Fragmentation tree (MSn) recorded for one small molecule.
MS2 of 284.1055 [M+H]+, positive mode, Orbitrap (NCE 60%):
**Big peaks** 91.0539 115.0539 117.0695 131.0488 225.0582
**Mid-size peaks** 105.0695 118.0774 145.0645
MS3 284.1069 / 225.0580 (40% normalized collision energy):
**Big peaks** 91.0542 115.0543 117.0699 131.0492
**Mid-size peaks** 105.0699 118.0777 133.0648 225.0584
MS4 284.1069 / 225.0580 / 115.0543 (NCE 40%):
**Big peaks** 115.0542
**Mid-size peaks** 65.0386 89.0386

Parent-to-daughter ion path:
C12H18N3O3S+, minus CH5N3 gives C11H13O3S+, minus C2H6O3S gives C9H7+
{"formula": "C12H17N3O3S", "class": "Lipids and lipid-like molecules > Prenol lipids > Monoterpenoids", "smiles": "CC(C)c1ccc(C(=O)N=C(N)N)cc1S(C)(=O)=O", "name": "N-carbamimidoyl-3-methylsulfonyl-4-propan-2-ylbenzamide"}
